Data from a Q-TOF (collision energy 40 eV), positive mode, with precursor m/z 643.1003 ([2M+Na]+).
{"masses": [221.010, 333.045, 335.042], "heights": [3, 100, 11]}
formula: C12H14N4O2S2
